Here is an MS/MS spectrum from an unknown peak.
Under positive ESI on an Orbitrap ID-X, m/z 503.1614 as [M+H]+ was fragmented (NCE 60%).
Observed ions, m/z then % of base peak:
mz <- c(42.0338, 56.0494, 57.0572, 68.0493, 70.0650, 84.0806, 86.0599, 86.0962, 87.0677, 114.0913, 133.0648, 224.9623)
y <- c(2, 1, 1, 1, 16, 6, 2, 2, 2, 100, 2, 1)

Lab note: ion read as [M+H]+, so M = 503.1614 - 1.0073 = 502.1541 Da.
Formula: C25H28Cl2N4O3, +0.6 ppm, RDBE 13 (one of 224 candidates at 5 ppm).
Peak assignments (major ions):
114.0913 C6H12NO+, loss of C19H17Cl2N3O2
84.0806 C5H10N+, loss of C20H19Cl2N3O3
70.0650 C4H8N+, loss of C21H21Cl2N3O3
Likely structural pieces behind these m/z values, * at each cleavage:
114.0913 *CCN1CCOCC1
70.0650 *NC(*)CCC
Our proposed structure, CCCC(NC(=O)C(C#N)=Cc1nc(Cl)ccc1Cl)c1ccc(OCCN2CCOCC2)cc1, matches the formula C25H28Cl2N4O3.
